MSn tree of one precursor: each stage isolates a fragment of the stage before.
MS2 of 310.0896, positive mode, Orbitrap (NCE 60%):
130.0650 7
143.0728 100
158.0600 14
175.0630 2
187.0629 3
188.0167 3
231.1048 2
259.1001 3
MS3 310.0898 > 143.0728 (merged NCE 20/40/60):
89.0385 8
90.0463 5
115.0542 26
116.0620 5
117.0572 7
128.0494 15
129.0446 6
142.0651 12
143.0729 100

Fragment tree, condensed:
C18H16NO2S+ -(C8H7O2S)-> C10H9N+
Adduct	[M+H]+
Formula	C18H15NO2S
Smiles	S(Cc1nc2ccccc2cc1C(=O)O)c1ccc(C)cc1
Name	2-{[(4-methylphenyl)sulfanyl]methyl}-3-quinolinecarboxylic acid
